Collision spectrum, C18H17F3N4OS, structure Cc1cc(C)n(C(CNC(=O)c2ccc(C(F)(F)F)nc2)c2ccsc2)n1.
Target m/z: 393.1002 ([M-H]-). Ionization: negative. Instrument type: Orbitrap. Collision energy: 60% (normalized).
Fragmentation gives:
41.9980, 13%; 68.9950, 4%; 76.0186, 2%; 82.9954, 3%; 95.0607, 100%;
122.0061, 5%; 146.0213, 50%; 150.0009, 10%
